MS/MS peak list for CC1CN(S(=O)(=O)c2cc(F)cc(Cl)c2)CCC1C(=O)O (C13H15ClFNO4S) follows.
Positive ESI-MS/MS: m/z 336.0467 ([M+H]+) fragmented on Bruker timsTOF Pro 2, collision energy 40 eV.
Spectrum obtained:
82.0656 11 C5H8N+
96.0812 37 C6H10N+
97.0887 9 C6H11N+
98.0969 17 C6H12N+
128.9911 100 C6H3ClF+
156.9971 25
192.9531 54 C6H3ClFO2S+
290.0415 13 C12H14ClFNO2S+
